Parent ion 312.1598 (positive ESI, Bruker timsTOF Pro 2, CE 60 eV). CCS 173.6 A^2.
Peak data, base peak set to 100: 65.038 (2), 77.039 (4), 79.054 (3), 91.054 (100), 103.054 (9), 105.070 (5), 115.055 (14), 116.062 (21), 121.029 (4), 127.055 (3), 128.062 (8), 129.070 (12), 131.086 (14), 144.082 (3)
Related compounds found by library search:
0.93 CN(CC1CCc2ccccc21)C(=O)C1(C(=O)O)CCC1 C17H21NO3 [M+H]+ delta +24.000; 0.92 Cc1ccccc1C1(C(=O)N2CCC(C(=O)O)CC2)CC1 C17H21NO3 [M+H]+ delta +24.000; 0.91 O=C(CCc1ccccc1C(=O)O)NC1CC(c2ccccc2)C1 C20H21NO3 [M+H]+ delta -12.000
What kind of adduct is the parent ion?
[M+H]+
From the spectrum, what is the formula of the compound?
C19H21NO3
Write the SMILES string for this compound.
O=C(O)c1ccccc1OCCN1CCC(c2ccccc2)C1
